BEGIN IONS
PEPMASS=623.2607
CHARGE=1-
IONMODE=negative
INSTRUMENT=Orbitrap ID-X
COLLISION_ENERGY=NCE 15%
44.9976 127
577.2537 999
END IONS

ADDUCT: [M+HCOO]-
FORMULA: C32H38N2O8
FRAGMENTS: 577.2537 C32H37N2O8-; 44.9976 CHO2-
RDBE: 15
CLASS: Alkaloids and derivatives / Yohimbine alkaloids
NP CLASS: Alkaloids / Tryptophan alkaloids
NAME: Deserpidine
SMILES: COC(=O)C1C2CC3c4[nH]c5ccccc5c4CCN3CC2CC(OC(=O)c2cc(OC)c(OC)c(OC)c2)C1OC
MAIN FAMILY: Apocynaceae
